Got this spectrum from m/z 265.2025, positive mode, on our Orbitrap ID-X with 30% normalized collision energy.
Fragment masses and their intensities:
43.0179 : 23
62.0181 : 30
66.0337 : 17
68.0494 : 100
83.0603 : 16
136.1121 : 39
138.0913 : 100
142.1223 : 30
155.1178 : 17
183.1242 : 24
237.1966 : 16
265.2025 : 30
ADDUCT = [M+H]+
FORMULA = C14H24N4O
SMILES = CC1(Cn2cc(CNC3CCCCC3)nn2)COC1
